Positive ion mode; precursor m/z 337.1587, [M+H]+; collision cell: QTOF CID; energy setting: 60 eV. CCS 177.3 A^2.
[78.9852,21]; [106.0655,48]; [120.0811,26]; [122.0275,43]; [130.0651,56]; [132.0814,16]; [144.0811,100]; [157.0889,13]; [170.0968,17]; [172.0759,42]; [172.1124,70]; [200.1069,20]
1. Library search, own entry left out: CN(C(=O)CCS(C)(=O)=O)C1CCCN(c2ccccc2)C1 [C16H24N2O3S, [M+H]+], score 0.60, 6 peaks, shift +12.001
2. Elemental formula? C17H24N2O3S
3. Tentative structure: CN(CC(=O)N1c2ccccc2C2(C)CCCCC12)S(C)(=O)=O
